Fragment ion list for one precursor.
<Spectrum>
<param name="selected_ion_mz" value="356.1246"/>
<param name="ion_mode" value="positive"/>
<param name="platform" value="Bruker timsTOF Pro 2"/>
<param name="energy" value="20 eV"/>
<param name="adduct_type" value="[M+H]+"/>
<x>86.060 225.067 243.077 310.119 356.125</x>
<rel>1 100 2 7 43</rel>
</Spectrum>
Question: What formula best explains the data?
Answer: C18H17N3O5
Question: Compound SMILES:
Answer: O=C(Nc1cccc(C(=O)N2CCOC(C(=O)O)C2)c1)c1cccnc1
Question: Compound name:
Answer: 4-[3-(pyridine-3-amido)benzoyl]morpholine-2-carboxylic acid
